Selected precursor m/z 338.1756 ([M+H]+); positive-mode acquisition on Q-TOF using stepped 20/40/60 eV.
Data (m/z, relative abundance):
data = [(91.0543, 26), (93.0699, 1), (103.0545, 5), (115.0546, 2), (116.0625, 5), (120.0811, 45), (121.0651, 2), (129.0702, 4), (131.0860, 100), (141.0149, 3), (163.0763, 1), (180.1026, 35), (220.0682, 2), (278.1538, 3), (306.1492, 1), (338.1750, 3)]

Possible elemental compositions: C13H25ClFN5O2 (+0.7 ppm), C21H23NO3 (+1.6 ppm), C16H24ClN5O (+4.1 ppm), C12H28N5O2PS (-5.4 ppm); 35 CHNOPSFCl formulas within 10 ppm. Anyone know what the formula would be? C21H23NO3. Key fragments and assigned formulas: 278.1538 C19H20NO+, 180.1026 C10H14NO2+, 131.0860 C10H11+, 129.0702 C10H9+, 120.0811 C8H10N+, 116.0625 C9H8+, 103.0545 C8H7+, 91.0543 C7H7+. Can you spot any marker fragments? 120.0811 = phenylalanine immonium, 91.0543 = benzyl/tropylium. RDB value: 11. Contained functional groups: ester; amide; methoxy; benzene ring. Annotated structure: COC(=O)C(Cc1ccccc1)NC(=O)C1CCCc2ccccc21.
